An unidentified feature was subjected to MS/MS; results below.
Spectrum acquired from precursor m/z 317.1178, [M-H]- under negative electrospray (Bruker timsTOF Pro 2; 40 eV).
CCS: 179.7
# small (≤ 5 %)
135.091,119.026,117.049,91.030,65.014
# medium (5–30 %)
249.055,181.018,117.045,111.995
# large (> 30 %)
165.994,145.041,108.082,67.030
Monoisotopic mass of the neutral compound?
318.1247
Formula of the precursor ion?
C16H18ClN4O-
Product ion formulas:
145.041 C8H5N2O-; 108.082 C7H10N-; 67.030 C3H3N2-
Which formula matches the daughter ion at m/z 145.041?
C8H5N2O-
Name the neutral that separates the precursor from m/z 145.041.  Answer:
C8H13ClN2
Top-ranked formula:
C16H19ClN4O
Ring/double-bond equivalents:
9
What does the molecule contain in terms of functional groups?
amide, pyridine, pyrazole, aryl chloride
Annotated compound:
N-[(1S)-1-(5-chloropyridin-2-yl)ethyl]-1-cyclopentyl-1H-pyrazole-5-carboxamide
Translate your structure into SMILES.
c1cc(Cl)cnc1C(C)NC(=O)c1ccnn1C1CCCC1
